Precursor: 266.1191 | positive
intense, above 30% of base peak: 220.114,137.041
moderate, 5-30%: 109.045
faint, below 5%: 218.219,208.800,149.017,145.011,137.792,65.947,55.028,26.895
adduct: [M+H]+
candidate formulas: C14H16FNO3 (+1.5 ppm), C14H19NO2S (-6.9 ppm), C7H13F2N7O2 (+7.3 ppm), C12H13F2N5 (-7.8 ppm), C7H19N7S2 (-9.5 ppm); 17 CHNOPSFCl formulas within 10 ppm
formula: C14H16FNO3
smiles: Cc1ccc(C(=O)NC2(C(=O)O)CCCC2)cc1F
instrument: Bruker timsTOF Pro 2
collision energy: 20 eV
ccs: 228.2
